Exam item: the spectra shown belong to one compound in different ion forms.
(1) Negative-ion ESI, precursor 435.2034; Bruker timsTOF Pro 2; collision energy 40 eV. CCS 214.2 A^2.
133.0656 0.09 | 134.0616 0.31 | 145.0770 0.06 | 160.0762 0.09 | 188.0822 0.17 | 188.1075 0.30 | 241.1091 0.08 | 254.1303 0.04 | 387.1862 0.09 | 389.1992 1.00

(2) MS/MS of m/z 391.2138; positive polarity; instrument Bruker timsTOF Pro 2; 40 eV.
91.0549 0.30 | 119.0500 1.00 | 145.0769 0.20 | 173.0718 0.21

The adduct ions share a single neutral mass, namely 390.2052 from 435.2034 as [M+HCOO]-, 390.2065 from 391.2138 as [M+H]+.
FORMULA: C23H26N4O2
FRAGMENTS: from the [M+H]+ precursor, 173.0718 C10H9N2O+, 145.0769 C9H9N2+, 119.0500 C8H7O+, 91.0549 C7H7+
SMILES: Cc1cccc(C(=O)NC2CCN(C(=O)c3cc(C#N)cc(N(C)C)c3)CC2)c1
